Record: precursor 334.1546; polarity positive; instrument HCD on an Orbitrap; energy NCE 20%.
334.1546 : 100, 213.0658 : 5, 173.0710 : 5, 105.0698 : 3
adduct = [M+H]+
neutral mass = 333.1477
formula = C20H19N3O2
fragments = 213.0658 C12H9N2O2+; 173.0710 C10H9N2O+; 105.0698 C8H9+
smiles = CC(NC(=O)Cn1cnc(-c2ccccc2)cc1=O)c1ccccc1
